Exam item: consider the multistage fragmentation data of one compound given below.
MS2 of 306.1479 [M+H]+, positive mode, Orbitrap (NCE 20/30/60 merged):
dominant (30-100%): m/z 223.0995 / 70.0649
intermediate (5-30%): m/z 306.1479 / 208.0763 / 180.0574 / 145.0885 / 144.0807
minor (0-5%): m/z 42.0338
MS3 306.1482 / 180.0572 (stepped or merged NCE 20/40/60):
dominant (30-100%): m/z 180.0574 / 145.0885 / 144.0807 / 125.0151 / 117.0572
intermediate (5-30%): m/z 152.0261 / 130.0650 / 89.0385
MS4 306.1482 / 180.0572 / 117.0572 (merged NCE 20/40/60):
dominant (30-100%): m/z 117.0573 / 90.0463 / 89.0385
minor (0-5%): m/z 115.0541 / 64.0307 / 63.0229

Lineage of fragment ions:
C15H21ClN5+, minus C5H10N4 gives C10H11ClN+, minus C2H4Cl gives C8H7N+
formula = C15H20ClN5
name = 1-(5-chloro-2-methylphenyl)-4-[(4-methyl-4H-1,2,4-triazol-3-yl)methyl]piperazine
smiles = Cc1ccc(Cl)cc1N1CCN(Cc2nncn2C)CC1
